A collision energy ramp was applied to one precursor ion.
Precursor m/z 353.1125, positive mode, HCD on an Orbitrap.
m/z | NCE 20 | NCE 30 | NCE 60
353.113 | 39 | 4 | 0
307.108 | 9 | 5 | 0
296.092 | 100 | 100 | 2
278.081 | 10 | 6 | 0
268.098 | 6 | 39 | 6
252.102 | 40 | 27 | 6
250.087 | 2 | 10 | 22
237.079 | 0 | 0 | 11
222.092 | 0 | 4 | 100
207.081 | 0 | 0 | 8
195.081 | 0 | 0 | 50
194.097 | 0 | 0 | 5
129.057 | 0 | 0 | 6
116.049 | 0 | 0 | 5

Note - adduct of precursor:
[M+H]+
Annotate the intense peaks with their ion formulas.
252.102 C16H14NO2+, 250.087 C16H12NO2+, 237.079 C15H11NO2+, 222.092 C15H12NO+
Write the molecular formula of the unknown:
C19H16N2O5
Compound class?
Organic acids and derivatives > Carboxylic acids and derivatives > Amino acids, peptides, and analogues
2D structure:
Cc1nc(C(=O)NCC(=O)O)c(O)c2ccc(Oc3ccccc3)cc12
Molecule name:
Roxadustat
